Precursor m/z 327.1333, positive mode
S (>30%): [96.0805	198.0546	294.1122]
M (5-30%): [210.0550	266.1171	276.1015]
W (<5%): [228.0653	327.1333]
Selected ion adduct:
[M+H]+
Provide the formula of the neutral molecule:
C18H18N2O4
Assigned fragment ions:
294.1122 C18H16NO3+, 276.1015 C18H14NO2+, 266.1171 C17H16NO2+, 198.0546 C12H8NO2+, 96.0805 C6H10N+
What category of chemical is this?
Isoquinolones and derivatives
Assigned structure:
O=C(CCCCCN1C(=O)c2cccc3cccc(c23)C1=O)NO
What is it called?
scriptaid
Which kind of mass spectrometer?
Orbitrap ID-X
Energy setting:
NCE 20
